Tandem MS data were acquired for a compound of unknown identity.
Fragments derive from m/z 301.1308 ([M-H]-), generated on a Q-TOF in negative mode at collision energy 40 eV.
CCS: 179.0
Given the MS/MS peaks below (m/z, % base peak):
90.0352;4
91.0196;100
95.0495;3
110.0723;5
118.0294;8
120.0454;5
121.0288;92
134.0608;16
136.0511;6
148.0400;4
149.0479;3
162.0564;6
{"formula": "C15H18N4O3", "smiles": "CN(Cc1ccc2c(c1)OCO2)C(=O)Nc1cc(C)nn1C"}
